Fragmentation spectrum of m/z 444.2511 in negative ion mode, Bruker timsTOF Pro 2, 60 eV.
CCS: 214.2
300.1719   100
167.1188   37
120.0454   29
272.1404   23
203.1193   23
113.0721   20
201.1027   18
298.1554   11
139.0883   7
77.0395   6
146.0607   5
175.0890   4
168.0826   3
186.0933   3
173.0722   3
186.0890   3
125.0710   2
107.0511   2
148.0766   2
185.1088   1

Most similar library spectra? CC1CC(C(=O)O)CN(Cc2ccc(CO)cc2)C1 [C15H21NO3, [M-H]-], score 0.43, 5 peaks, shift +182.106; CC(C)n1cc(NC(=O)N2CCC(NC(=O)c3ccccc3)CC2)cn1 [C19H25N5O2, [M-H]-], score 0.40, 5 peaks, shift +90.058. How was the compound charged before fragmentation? [M+HCOO]-. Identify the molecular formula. C23H33N3O3. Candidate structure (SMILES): CC(C)(C)CC(=O)N1CCCC1C(=O)NC1CCN(C(=O)c2ccccc2)CC1.
